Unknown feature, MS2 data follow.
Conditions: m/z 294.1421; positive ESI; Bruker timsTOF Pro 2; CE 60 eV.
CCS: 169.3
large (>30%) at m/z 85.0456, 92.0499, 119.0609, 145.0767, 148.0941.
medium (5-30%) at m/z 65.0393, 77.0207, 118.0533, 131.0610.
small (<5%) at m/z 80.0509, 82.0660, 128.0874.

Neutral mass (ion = [M+H]+): 294.1421 - 1.0073 = 293.1348 Da.
Against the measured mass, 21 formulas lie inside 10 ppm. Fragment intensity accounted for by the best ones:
C15H17F2N3O +2.9 ppm, 92%
C18H16FN3 +6.8 ppm, 79%
C8H14F3N9 +8.2 ppm, 85%
Going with C15H17F2N3O here - most fragments fit it, +2.9 ppm off, RDBE 8.
Diagnostic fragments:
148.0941 C7H12F2N+, loss of C8H6N2O
128.0874 C7H11FN+, loss of C8H7FN2O
119.0609 C7H7N2+, loss of C8H11F2NO
92.0499 C6H6N+, loss of C9H12F2N2O
85.0456 C5H6F+, loss of C10H12FN3O
82.0660 C5H8N+, loss of C10H10F2N2O
77.0207 C3H3F2+, loss of C12H15N3O
Thus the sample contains 2-(1H-1,3-benzodiazol-1-yl)-1-[3-(2,2-difluoroethyl)azetidin-1-yl]propan-1-one (C15H17F2N3O), drawn as CC(C(=O)N1CC(CC(F)F)C1)n1cnc2ccccc21.
